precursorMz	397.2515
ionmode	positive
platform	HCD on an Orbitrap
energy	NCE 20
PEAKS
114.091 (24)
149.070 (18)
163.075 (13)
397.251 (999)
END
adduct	[M+H]+
formula	C21H36N2O3S
smiles	CC(C)c1cc(C(C)C)c(S(=O)(=O)NCCN2CCOCC2)c(C(C)C)c1
